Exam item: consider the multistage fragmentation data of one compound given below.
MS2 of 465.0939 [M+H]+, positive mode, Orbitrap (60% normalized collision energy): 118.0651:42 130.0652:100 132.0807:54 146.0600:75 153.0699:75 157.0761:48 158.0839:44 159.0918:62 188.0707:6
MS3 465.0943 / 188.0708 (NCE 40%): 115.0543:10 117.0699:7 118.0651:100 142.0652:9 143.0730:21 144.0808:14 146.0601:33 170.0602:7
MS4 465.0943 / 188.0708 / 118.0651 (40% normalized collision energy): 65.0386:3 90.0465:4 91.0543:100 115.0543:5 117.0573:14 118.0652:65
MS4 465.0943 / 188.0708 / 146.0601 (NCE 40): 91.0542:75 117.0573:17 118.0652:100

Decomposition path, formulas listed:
C24H21N2O4S2+, minus C13H11NO2S2 gives C11H10NO2+, minus C3H2O2 gives C8H8N+
C24H21N2O4S2+, minus C13H11NO2S2 gives C11H10NO2+, minus C2H2O gives C9H8NO+
Assigned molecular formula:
C24H20N2O4S2
Class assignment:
Carboxylic acids and derivatives / Amino acids, peptides, and analogues
Inferred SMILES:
Cc1ccc(C#Cc2ccc(S(=O)(=O)NC(Cc3c[nH]c4ccccc34)C(=O)O)s2)cc1
